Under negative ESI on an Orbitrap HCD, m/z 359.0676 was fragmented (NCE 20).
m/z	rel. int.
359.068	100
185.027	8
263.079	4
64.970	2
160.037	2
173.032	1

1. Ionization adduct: [M-H]-
2. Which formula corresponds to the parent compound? C15H15F3N2O3S
3. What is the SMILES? COCc1ccccc1S(=O)(=O)NCc1cccc(C(F)(F)F)n1
